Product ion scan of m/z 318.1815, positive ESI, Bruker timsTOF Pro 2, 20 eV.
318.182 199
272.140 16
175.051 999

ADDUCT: [M+H]+
CANDIDATE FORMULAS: C17H23N3O3 (+0.9 ppm), C15H28NO4P (-4.3 ppm), C11H25F2N3O5 (-6.3 ppm), C15H20FN7 (-6.9 ppm), C14H27N3O3S (-9.7 ppm); 23 CHNOPSFCl formulas within 10 ppm
FORMULA: C17H23N3O3
SMILES: CCOCC1CCCN(C(=O)c2ccc3c(c2)[nH]c(=O)n3C)C1
